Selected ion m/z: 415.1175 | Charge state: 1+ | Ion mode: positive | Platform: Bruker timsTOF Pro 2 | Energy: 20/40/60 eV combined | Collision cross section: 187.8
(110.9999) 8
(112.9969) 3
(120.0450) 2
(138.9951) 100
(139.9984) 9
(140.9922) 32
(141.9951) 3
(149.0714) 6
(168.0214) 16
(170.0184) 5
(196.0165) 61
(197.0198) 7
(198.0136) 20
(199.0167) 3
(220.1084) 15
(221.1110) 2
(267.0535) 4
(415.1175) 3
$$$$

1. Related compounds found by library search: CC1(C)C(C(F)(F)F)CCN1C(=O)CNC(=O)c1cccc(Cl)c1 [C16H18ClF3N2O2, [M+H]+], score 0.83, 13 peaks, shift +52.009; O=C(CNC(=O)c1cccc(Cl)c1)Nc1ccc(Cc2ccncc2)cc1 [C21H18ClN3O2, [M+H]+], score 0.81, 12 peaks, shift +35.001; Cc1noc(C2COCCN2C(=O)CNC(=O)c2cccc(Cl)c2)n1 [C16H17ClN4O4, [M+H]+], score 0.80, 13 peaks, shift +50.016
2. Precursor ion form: [M+H]+
3. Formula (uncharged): C20H19ClN4O4
4. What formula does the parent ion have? C20H20ClN4O4+
5. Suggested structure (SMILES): n1oc(C(C)NC(=O)CNC(=O)c2ccccc2Cl)nc1-c1ccccc1OC
